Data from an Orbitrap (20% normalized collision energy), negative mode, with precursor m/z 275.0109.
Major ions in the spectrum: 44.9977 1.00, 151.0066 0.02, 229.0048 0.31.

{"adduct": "[M+HCOO]-", "neutral_mass": "230.0126", "formula": "C8H8Cl2N4", "groups": "guanidine, benzene ring, aryl chloride", "smiles": "NC(N)=NN=Cc1cccc(Cl)c1Cl"}
